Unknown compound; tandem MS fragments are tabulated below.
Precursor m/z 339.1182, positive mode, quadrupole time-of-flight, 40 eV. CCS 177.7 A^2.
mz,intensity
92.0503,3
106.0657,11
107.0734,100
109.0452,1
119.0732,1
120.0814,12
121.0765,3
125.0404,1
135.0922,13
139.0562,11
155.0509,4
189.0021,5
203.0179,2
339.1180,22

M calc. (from [M+H]+): 339.1182 - 1.0073 = 338.1109 Da
Elemental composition C16H19FN2O3S (+2.6 ppm, RDBE 8), picked from 80 formulas within 10 ppm.
Fragment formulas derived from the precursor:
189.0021 C7H6FO3S+, loss of C9H14N2
139.0562 C8H8FO+, loss of C8H12N2O2S
135.0922 C8H11N2+, loss of C8H9FO3S
107.0734 C7H9N+, loss of C9H11FNO3S
106.0657 C7H8N+, loss of C9H12FNO3S
Fragment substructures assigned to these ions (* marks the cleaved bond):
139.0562 *c1ccc(OC)c(F)c1C
135.0922 *NCCc1ccc(C)nc1
107.0734 *Cc1ccc(C)nc1
106.0657 *Cc1ccc(C)nc1
Pretty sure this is COc1ccc(S(=O)(=O)NCCc2ccc(C)nc2)c(C)c1F - formula checks out as C16H19FN2O3S.
